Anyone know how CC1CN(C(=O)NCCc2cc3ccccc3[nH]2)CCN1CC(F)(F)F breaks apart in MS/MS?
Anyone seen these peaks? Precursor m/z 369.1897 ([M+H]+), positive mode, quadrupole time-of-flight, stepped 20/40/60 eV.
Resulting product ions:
# strong, >30%
144.081 183.111 187.087
# medium, 5-30%
117.068 143.073 369.190
# weak, <5%
115.055 126.053 127.055
